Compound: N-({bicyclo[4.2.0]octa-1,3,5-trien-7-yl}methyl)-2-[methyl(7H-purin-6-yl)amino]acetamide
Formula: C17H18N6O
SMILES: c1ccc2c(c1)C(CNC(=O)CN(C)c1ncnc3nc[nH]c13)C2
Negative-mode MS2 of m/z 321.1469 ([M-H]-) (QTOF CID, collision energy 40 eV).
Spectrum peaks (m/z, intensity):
```text
160.063 | 999 C7H6N5-
173.035 | 572 C7H3N5O-
118.029 | 387
145.040 | 224
188.058 | 210 C8H6N5O-
105.071 | 141 C8H9-
117.020 | 90 C5HN4-
148.062 | 81 C6H6N5-
119.036 | 64 C5H3N4-
132.083 | 61 C9H10N-
133.052 | 47 C6H5N4-
162.078 | 40 C7H8N5-
```
Ion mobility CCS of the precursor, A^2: 173.1
